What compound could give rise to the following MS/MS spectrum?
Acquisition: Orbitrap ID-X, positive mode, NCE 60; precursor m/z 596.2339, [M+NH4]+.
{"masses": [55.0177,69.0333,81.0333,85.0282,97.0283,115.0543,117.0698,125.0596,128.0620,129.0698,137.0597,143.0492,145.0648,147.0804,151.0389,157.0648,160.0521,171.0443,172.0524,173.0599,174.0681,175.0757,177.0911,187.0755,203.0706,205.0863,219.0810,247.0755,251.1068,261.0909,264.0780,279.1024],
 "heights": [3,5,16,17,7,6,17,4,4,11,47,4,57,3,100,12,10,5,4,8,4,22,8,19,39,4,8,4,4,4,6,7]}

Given [M+NH4]+, one obtains M = 596.2339 - 18.0338 = 578.2001 Da.
5 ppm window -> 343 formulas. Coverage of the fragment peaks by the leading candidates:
C30H37ClFO6P +0.1 ppm, 100%
C28H25F3N8O3 -0.2 ppm, 100%
C28H34O13 +0.2 ppm, 98%
C23H31N8O8P -0.3 ppm, 100%
Equal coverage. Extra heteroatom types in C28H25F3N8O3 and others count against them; C28H34O13 stands (+0.2 ppm, RDBE 12).
Peak-by-peak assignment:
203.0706 C12H11O3+, loss of C16H27NO10
175.0757 C11H11O2+, loss of C17H27NO11
151.0389 C8H7O3+, loss of C20H31NO10
145.0648 C10H9O+, loss of C18H29NO12
137.0597 C8H9O2+, loss of C20H29NO11
Substructures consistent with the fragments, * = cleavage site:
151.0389 *OC(*)c1ccc(O)c(OC)c1
137.0597 *C(*)c1ccc(O)c(OC)c1
NP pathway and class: Shikimates and Phenylpropanoids / Lignans
Family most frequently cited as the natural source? Oleaceae
What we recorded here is 8-Hydroxypinoresinol-acetat, with formula C28H34O13 and SMILES COc1cc(C2OCC3(OC(C)=O)C(c4ccc(OC5OC(CO)C(O)C(O)C5O)c(OC)c4)OCC23)ccc1O.
